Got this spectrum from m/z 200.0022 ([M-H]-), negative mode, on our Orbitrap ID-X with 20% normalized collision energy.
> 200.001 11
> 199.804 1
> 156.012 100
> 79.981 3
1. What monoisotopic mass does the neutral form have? 201.0096
2. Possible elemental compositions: C10H4ClN3 (+0.5 ppm), C7H7NO4S (-0.5 ppm), C5H9F2NOS2 (+0.6 ppm), C5HF2N5O2 (-1.8 ppm), C6H5FN3O2P (-4.3 ppm)
3. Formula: C7H7NO4S
4. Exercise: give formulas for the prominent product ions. 156.012 C6H6NO2S-; 79.981 H2NO2S-
5. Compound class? Benzenesulfonamides
6. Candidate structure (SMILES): NS(=O)(=O)c1ccc(C(=O)O)cc1
7. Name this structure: 4-Sulfamoylbenzoic acid
